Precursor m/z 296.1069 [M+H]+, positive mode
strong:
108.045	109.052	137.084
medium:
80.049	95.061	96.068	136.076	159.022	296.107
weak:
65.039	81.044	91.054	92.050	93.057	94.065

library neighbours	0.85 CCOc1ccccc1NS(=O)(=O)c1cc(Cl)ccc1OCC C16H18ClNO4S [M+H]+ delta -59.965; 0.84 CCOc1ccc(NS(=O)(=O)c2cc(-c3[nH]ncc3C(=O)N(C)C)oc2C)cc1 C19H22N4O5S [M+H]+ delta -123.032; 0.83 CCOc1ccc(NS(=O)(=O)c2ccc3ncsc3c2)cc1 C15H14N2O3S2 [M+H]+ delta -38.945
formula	C13H17N3O3S
smiles	CCOc1ccccc1NS(=O)(=O)c1c(C)n[nH]c1C
instrument	Bruker timsTOF Pro 2
collision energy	20/40/60 eV combined
ccs	164.4
